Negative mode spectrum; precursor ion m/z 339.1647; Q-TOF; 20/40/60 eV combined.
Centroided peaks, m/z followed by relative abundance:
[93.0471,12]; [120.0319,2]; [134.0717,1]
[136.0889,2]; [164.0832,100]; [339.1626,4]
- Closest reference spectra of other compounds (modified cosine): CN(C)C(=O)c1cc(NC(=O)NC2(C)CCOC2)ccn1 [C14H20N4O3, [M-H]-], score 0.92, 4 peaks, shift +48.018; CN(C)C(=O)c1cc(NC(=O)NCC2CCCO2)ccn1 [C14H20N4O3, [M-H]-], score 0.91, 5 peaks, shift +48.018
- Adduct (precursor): [M-H]-
- What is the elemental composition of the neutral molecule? C16H22F2N4O2
- Annotated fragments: 164.0832 C8H10N3O-
- Double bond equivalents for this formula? 7
- Identify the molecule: 2-({[2-(3,3-difluorocyclopentyl)ethyl]carbamoyl}amino)-N,N-dimethylpyridine-4-carboxamide
- In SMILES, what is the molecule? CN(C)C(=O)c1ccnc(NC(=O)NCCC2CCC(F)(F)C2)c1
